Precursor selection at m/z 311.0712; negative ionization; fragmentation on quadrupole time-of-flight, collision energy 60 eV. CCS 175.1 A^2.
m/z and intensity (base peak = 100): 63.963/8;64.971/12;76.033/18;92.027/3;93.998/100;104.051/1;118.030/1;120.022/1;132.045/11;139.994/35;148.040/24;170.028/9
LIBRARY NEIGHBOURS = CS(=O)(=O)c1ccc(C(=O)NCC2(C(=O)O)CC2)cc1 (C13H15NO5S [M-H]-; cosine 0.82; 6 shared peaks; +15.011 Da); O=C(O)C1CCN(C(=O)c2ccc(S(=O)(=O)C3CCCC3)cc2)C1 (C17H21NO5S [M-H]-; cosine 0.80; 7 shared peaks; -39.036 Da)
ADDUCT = [M-H]-
FORMULA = C13H16N2O5S
SMILES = CNS(=O)(=O)c1ccc(C(=O)N2CCC(C(=O)O)C2)cc1
